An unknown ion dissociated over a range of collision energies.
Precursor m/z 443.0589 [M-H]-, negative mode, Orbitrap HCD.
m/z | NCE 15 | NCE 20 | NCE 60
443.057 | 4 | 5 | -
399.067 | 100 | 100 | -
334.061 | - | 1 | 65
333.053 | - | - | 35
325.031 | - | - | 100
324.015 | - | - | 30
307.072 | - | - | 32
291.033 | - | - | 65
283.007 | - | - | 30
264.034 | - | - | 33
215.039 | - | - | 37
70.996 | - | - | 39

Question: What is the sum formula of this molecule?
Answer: C20H17ClN4O4S
Question: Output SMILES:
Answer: COC(=O)CC1N=C(c2ccc(Cl)cc2)c2c(sc(C(=O)O)c2C)-n2c(C)nnc21
Question: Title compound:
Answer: PROTAC BET-binding moiety 2
